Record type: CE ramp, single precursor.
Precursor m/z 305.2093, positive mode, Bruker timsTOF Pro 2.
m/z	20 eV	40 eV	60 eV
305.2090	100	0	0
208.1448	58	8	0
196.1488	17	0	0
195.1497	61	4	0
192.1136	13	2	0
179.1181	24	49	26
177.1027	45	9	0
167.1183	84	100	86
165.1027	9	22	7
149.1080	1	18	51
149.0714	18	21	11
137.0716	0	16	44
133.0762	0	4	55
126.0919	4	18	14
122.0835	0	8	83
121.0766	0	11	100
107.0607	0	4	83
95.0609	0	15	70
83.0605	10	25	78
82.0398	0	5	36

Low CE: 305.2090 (C15H25N6O+) most intense. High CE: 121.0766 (C7H9N2+) most intense.
Q: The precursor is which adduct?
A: [M+H]+
Q: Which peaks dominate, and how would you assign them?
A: 208.1448 C11H18N3O+, 192.1136 C10H14N3O+, 179.1181 C10H15N2O+, 177.1027 C10H13N2O+, 167.1183 C9H15N2O+, 165.1027 C9H13N2O+, 149.1080 C9H13N2+, 149.0714 C8H9N2O+
Q: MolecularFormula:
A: C15H24N6O
Q: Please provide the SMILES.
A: C(NCC1CCCOC1c1nccn1C)c1cnnn1CC
Q: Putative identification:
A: [(1-ethyl-1H-1,2,3-triazol-5-yl)methyl]({[(2R,3S)-2-(1-methyl-1H-imidazol-2-yl)oxan-3-yl]methyl})amine
